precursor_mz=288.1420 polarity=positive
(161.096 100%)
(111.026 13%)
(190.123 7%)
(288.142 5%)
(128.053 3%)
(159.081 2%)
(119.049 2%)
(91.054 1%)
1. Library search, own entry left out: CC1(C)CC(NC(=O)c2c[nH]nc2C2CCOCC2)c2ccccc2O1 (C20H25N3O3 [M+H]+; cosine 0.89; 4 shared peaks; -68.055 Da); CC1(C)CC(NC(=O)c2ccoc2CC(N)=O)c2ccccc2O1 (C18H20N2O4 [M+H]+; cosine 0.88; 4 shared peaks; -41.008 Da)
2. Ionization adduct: [M+H]+
3. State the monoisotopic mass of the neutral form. 287.1344
4. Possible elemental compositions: C17H21NOS (+1.2 ppm), C9H17N7O4 (+1.8 ppm), C7H19F2N7OS (+2.6 ppm), C12H16F3N5 (-3.7 ppm), C14H19F2NO3 (+5.0 ppm); 9 CHNOPSFCl formulas within 5 ppm
5. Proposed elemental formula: C17H21NOS
6. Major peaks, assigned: 190.123 C12H16NO+, 161.096 C11H13O+, 128.053 C6H10NS+, 111.026 C6H7S+
7. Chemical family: Benzenoids > Tetralins
8. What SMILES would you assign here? COc1cccc2c1CCC(NCCc1cccs1)C2
9. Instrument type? Orbitrap ID-X
10. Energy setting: NCE 30%
